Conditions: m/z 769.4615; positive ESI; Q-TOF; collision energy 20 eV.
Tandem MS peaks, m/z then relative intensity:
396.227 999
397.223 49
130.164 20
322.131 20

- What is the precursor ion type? [2M+Na]+
- So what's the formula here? C21H31N3O3
